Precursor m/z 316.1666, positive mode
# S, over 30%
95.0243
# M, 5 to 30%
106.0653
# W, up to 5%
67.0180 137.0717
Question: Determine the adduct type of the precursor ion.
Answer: [M+H]+
Question: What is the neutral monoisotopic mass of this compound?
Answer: 315.1583
Question: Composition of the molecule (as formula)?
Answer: C17H21N3O3
Question: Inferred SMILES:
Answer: CC(Cc1ccc(NC(=O)c2ccn(C(C)C)n2)cc1)C(=O)O
Question: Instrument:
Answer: Bruker timsTOF Pro 2
Question: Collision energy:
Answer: 60 eV
Question: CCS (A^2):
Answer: 183.4
